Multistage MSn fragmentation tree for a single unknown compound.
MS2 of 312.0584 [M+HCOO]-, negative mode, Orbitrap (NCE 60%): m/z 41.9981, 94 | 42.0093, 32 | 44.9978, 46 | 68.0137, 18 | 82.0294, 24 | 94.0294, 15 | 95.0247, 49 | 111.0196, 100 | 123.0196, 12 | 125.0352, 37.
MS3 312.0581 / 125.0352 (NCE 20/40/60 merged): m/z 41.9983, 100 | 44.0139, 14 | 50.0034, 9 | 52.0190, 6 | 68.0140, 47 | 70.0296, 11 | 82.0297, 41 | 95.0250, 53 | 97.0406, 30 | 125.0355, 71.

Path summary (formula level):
C10H10N5O7-, minus C5H5N3O5 gives C5H5N2O2-
1. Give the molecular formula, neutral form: C9H9N5O5
2. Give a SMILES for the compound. [N-]=[N+]=NC1(CO)OC2C(Oc3nc(=O)ccn32)C1O
